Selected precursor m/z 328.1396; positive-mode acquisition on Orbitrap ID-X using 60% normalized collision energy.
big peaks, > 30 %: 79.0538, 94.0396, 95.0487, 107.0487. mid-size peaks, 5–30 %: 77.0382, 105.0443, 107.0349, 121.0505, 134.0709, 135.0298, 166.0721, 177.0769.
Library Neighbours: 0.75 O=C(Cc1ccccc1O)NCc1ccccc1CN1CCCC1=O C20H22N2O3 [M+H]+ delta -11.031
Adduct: [M+H]+
Formula: C16H17N5O3
Fragments: 177.0769 C8H9N4O+; 135.0298 C5H3N4O+; 107.0487 C7H7O+; 95.0487 C6H7O+; 79.0538 C6H7+
Smiles: CC(C)n1nccc1-c1nnc(NC(=O)COc2ccccc2)o1
